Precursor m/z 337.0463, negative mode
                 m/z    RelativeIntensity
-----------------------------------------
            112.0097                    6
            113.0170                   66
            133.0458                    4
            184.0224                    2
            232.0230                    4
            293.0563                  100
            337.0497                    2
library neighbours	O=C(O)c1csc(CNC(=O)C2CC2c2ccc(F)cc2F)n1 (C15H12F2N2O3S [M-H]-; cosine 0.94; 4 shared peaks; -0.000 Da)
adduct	[M-H]-
neutral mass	338.0537
formula	C15H12F2N2O3S
fragments	293.0563 C14H11F2N2OS-, 133.0458 C9H6F-, 112.0097 C4H4N2S-
neutral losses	CO2 (carbon dioxide) to 293.0563
smiles	c1(C2CC2C(=O)NCc2nc(C(=O)O)cs2)c(F)cccc1F
name	2-({[2-(2,6-difluorophenyl)cyclopropyl]formamido}methyl)-1,3-thiazole-4-carboxylic acid
instrument	Bruker timsTOF Pro 2
collision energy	20/40/60 eV combined
ccs	186.0
